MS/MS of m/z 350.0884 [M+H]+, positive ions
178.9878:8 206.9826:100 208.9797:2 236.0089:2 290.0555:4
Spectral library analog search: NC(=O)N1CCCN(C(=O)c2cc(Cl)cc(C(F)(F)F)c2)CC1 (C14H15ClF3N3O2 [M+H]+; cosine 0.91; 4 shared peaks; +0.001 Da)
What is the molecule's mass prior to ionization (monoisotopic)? 349.0805
Which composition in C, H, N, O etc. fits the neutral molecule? C14H15ClF3N3O2
Which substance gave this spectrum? {1-[3-chloro-5-(trifluoromethyl)benzoyl]piperidin-4-yl}urea
Tentative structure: NC(=O)NC1CCN(C(=O)c2cc(Cl)cc(C(F)(F)F)c2)CC1
Which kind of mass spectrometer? Bruker timsTOF Pro 2
CE: 40 eV
CCS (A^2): 175.1
